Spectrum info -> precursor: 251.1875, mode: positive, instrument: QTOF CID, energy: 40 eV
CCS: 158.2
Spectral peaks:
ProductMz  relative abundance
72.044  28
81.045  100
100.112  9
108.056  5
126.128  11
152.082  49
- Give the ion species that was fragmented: [M+H]+
- Neutral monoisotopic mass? 250.1794
- Formula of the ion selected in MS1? C13H23N4O+
- Dominant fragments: 152.082 C7H10N3O+, 81.045 C4H5N2+, 72.044 C3H6NO+
- Suggest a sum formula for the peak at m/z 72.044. C3H6NO+
- Loss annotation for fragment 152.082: C6H13N
- Best-fit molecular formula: C13H22N4O
- How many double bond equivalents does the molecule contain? 5
- What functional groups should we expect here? amide; tertiary amine; piperidine; pyrazole
- Name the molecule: N-[2-(3-methylpiperidin-1-yl)ethyl]-2-(1H-pyrazol-1-yl)acetamide
- Proposed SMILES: CC1CCCN(CCNC(=O)Cn2cccn2)C1
